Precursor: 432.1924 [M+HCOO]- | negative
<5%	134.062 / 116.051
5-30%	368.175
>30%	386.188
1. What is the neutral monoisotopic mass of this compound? 387.1947
2. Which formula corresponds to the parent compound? C24H25N3O2
3. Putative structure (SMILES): c1c(C)cc(C)cc1N(Cc1ccc(C(N)=O)cc1)Cc1ccc(C(N)=O)cc1
4. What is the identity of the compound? 4-({[(4-carbamoylphenyl)methyl](3,5-dimethylphenyl)amino}methyl)benzamide
5. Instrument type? Bruker timsTOF Pro 2
6. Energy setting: 20/40/60 eV combined
7. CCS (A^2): 210.2
